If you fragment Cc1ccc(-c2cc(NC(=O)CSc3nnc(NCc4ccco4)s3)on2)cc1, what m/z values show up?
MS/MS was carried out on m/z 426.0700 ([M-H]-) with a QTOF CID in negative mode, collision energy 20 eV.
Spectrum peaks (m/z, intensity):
**intense (30-100%)** 352.087 426.070
**moderate (5-30%)** 198.067 211.996 247.054 271.053 272.050 287.061 345.035
**faint (0-5%)** 114.998 210.987 246.047 251.990
Ion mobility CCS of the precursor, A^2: 203.5
